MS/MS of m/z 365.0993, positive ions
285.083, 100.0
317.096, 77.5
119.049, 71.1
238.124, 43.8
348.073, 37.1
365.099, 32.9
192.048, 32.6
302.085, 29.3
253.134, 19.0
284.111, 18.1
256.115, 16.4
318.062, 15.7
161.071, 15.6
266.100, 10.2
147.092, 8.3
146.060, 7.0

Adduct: [M+H]+
Neutral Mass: 364.0915
Candidate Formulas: C14H21O9P (-0.8 ppm), C17H20N2O3S2 (+1.3 ppm), C18H8N10 (-3.6 ppm), C12H20F3O7P (+5.9 ppm), C13H26ClFO4S2 (-6.8 ppm); 139 CHNOPSFCl formulas within 10 ppm
Formula: C17H20N2O3S2
Fragments: 348.073 C17H18NO3S2+; 317.096 C16H17N2O3S+; 285.083 C16H15NO2S+; 238.124 C16H16NO+; 119.049 C8H7O+
Neutral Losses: H3N (ammonia) to 348.073, CH4S (methanethiol) to 317.096
Rdbe: 9
Smiles: c1cc(CSC)ccc1C(=O)Nc1cc(S(N)(=O)=O)cc(C)c1C
Name: N-(2,3-dimethyl-5-sulfamoylphenyl)-4-[(methylsulfanyl)methyl]benzamide
Instrument: Bruker timsTOF Pro 2
Collision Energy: 20 eV
Ccs: 196.3
